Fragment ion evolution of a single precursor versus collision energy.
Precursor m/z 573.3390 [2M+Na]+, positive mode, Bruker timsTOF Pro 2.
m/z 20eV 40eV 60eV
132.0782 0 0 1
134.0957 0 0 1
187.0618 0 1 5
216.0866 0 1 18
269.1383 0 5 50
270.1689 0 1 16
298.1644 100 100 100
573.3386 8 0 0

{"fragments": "298.1644 C14H21N5NaO+; 270.1689 C13H21N5Na+; 269.1383 C13H18N4NaO+; 216.0866 C8H11N5NaO+", "formula": "C14H21N5O", "smiles": "O=C(Nc1cc2n(n1)CCNC2)C1NCC12CCCC2"}
